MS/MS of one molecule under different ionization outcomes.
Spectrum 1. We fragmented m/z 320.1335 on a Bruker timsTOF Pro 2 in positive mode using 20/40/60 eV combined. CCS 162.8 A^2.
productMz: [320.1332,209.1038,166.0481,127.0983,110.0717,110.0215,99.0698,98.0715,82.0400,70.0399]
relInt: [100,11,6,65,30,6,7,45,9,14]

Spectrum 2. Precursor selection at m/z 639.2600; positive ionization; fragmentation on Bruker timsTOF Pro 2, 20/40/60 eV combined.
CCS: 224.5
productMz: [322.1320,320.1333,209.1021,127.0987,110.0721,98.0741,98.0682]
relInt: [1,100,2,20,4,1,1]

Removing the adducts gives 319.1262 from 320.1335 as [M+H]+, 319.1264 from 639.2600 as [2M+H]+.
formula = C12H16F3N5O2
fragments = from the [2M+H]+ precursor, 320.1333 C12H17F3N5O2+, 127.0987 C5H11N4+
smiles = CCn1cnnc1CNC(=O)C1CC(=O)N(CC(F)(F)F)C1
